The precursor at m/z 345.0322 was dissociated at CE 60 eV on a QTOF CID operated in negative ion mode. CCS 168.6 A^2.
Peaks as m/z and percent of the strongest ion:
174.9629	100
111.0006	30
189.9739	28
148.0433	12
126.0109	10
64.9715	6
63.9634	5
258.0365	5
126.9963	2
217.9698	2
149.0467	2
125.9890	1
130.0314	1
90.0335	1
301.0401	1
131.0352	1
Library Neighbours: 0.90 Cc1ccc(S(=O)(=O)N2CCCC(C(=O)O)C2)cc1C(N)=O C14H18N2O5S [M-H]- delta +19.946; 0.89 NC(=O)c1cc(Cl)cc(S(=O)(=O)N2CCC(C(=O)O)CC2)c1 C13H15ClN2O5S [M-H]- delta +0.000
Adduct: [M-H]-
Formula: C13H15ClN2O5S
Precursor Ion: C13H14ClN2O5S-
Rdbe: 7
Smiles: NC(=O)c1cc(Cl)cc(S(=O)(=O)N2CCCC(C(=O)O)C2)c1
